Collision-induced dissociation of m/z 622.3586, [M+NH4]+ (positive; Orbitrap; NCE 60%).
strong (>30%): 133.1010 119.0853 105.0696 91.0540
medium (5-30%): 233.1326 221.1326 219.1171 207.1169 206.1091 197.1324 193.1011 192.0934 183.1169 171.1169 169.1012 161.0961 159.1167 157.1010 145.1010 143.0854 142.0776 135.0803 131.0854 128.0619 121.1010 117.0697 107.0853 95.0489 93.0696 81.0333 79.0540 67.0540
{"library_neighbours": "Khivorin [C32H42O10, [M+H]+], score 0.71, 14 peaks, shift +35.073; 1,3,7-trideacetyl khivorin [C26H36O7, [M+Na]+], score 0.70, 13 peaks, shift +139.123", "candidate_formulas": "C33H48O10 (0.0 ppm), C35H42F6N2 (-0.7 ppm), C34H52O5S2 (-1.4 ppm), C25H52ClF2N6O2PS (-3.1 ppm), C21H43F3N10O7 (-3.4 ppm); 192 CHNOPSFCl formulas within 5 ppm", "formula": "C33H48O10", "fragments": "133.1010 C10H13+, 105.0696 C8H9+, 91.0540 C7H7+", "class": "Prenol lipids / Diterpenoids", "np_class": "Terpenoids; Diterpenoids; Taxane diterpenoids", "smiles": "C=C1C(OC(C)=O)CCC2(C)C(OC(C)=O)C(OC(C)=O)C3=C(C)CC(OC(=O)C(C)CC)C(C(OC(C)=O)C12)C3(C)C"}
